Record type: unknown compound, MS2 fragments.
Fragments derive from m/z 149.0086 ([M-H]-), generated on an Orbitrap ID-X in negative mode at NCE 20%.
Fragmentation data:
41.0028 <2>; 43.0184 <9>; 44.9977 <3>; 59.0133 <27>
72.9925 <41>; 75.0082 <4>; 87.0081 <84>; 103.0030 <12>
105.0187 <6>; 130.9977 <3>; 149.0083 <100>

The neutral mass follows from [M-H]- as 149.0086 + 1.0073 = 150.0159 Da.
Candidate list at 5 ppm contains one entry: C4H6O6 (-3.7 ppm, RDBE 2).
The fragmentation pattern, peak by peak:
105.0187 C3H5O4-, loss of carbon dioxide (CO2)
103.0030 C3H3O4-, loss of formic acid (or H2O + CO) (CH2O2)
87.0081 C3H3O3-, loss of CH2O3
75.0082 C2H3O3-, loss of C2H2O3
72.9925 C2HO3-, loss of C2H4O3
59.0133 C2H3O2-, loss of C2H2O4; acetate or sugar cross-ring ion
43.0184 C2H3O-, loss of C2H2O5
Biosynthetic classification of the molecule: Fatty acids > Fatty Acids and Conjugates
Identified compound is Tartaric acid; C4H6O6; O=C(O)C(O)C(O)C(=O)O
Positional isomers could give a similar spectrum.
